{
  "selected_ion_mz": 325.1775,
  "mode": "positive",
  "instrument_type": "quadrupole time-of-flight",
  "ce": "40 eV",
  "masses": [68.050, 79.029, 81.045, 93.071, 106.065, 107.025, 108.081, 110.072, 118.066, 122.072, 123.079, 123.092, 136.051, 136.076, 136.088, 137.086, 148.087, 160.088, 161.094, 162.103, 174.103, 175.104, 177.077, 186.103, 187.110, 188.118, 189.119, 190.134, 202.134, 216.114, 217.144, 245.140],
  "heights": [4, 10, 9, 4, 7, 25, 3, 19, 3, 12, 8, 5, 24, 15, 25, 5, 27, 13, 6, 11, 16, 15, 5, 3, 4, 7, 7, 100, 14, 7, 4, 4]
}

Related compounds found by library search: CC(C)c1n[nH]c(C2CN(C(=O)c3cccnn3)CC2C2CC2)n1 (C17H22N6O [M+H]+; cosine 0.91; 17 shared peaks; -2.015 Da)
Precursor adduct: [M+H]+
Candidate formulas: C17H20N6O (+1.1 ppm), C16H30ClFOS (+3.8 ppm), C11H22F2N6O3 (-5.9 ppm); 33 CHNOPSFCl formulas within 10 ppm
What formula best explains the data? C17H20N6O
Proposed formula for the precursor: C17H21N6O+
Fragmentation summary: 190.134 C11H16N3+, 174.103 C10H12N3+, 148.087 C8H10N3+, 136.088 C7H10N3+, 136.076 C8H10NO+, 136.051 C6H6N3O+, 110.072 C5H8N3+, 107.025 C5H3N2O+
Can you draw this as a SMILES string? O=C(c1cccnn1)N1CC(c2nc(C3CC3)n[nH]2)C(C2CC2)C1
